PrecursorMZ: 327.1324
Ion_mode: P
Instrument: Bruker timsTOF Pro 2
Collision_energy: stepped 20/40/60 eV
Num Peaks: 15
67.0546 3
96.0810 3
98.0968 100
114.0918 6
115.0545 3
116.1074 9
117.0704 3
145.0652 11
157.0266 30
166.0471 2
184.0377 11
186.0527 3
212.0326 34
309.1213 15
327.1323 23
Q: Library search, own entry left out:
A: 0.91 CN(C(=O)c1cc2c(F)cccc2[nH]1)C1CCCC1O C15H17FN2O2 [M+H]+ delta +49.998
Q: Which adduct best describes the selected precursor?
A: [M+H]+
Q: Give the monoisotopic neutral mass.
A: 326.1242
Q: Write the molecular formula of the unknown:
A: C16H17F3N2O2
Q: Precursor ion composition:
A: C16H18F3N2O2+
Q: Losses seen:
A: H2O (water) to 309.1213
Q: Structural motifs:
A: amide, alcohol, benzene ring, indole, trifluoromethyl
Q: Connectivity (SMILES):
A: CN(C(=O)c1cc2ccc(C(F)(F)F)cc2[nH]1)C1CCCC1O
